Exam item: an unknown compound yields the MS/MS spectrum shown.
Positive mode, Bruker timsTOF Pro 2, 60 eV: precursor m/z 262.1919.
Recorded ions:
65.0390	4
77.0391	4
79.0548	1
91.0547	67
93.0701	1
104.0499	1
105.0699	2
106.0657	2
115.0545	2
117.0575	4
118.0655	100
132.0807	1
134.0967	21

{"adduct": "[M+H]+", "neutral_mass": "261.1841", "formula": "C15H23N3O", "groups": "amide; tertiary amine; aniline nitrogen; benzene ring; pyrrolidine", "smiles": "N(C)(C)c1ccccc1CN1CCCC1C(=O)NC"}
